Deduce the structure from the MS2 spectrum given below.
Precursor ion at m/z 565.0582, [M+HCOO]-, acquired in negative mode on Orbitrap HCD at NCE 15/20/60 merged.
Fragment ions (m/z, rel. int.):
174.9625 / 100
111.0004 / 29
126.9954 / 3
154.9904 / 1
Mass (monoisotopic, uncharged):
520.0595
What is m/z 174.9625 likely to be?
C6H4ClO2S-
Neutral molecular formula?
C20H17ClF4N4O4S
Rings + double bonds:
12
Suggested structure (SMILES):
NC(=O)C(CCC(F)(F)F)N(Cc1ccc(-c2ncon2)cc1F)S(=O)(=O)c1ccc(Cl)cc1
What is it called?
Avagacestat
